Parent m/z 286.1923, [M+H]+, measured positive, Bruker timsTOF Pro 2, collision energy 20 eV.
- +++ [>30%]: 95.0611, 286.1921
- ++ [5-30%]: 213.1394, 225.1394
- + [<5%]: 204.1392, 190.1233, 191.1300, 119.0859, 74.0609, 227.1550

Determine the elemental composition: C17H23N3O. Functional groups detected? tertiary amine, benzene ring, morpholine, pyrazole. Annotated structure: CCc1ccc(C2CN(Cc3ccnn3C)CCO2)cc1.
